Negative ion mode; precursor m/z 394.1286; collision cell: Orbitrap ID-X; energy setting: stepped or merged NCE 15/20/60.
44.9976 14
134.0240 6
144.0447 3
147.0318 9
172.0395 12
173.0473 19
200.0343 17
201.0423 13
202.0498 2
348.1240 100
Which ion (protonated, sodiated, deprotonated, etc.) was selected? [M+HCOO]-. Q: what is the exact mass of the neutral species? 349.1314. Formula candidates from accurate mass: C11H25F2N3O3S2 (-0.4 ppm), C15H28NO2PS2 (+1.4 ppm), C21H19NO4 (-2.9 ppm), C10H20F4N5O2P (+3.8 ppm); 36 CHNOPSFCl formulas within 5 ppm. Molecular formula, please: C21H19NO4. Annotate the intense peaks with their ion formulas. 200.0343 C11H6NO3-, 173.0473 C10H7NO2-, 172.0395 C10H6NO2-. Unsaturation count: 13. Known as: N-{3-[1-methyl-2-(4-methylphenyl)-2-oxoethoxy]phenyl}-2-furamide. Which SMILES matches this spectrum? Cc1ccc(C(=O)C(C)Oc2cccc(NC(=O)c3ccco3)c2)cc1.
